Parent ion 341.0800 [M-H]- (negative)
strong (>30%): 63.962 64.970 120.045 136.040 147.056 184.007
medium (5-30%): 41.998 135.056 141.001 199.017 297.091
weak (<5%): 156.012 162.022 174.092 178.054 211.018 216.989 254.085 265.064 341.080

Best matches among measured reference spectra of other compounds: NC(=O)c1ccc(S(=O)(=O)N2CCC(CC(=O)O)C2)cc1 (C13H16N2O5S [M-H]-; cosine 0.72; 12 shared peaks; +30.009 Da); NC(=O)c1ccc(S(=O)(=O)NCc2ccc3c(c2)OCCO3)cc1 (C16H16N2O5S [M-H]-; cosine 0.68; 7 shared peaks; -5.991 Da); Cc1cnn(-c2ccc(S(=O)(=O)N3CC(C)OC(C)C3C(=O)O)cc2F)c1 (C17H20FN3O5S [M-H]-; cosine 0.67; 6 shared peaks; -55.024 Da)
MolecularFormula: C14H18N2O6S
Top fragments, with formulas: 297.091 C13H17N2O4S-; 199.017 C7H7N2O3S-; 184.007 C7H6NO3S-; 141.001 C6H5O2S-; 120.045 C7H6NO-; 64.970 HO2S-; 63.962 O2S-; 41.998 CNO-
Is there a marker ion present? 41.998 = cyanate
Give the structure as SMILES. COC1(C(=O)O)CCN(S(=O)(=O)c2ccc(C(N)=O)cc2)CC1
Which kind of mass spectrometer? Orbitrap ID-X
Collision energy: 45% (normalized)
